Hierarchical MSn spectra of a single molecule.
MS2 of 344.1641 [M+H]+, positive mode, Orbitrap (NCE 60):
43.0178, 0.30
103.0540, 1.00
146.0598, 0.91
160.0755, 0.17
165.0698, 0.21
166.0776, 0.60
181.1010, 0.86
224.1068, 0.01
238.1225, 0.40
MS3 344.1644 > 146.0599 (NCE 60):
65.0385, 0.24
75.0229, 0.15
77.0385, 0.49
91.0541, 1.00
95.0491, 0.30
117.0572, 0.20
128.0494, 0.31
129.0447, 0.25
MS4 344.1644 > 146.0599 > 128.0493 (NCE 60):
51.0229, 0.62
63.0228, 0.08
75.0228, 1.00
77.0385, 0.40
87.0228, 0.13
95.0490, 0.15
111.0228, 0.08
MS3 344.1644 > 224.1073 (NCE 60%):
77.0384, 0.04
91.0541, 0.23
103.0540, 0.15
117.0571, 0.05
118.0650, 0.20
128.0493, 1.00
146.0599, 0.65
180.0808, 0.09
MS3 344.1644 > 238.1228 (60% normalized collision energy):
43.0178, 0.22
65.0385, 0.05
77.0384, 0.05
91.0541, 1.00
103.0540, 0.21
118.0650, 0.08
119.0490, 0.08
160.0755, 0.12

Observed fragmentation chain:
C23H22NO2+ -(C14H14O)-> C9H8NO+ -(H2O)-> C9H6N+
C23H22NO2+ -(C8H8O)-> C15H14NO+
C23H22NO2+ -(C7H6O)-> C16H16NO+
Proposed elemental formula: C23H21NO2
Title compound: N-(3-acetylphenyl)-2,2-diphenylpropanamide
Deduced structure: c1(C(C)(C(=O)Nc2cccc(C(C)=O)c2)c2ccccc2)ccccc1
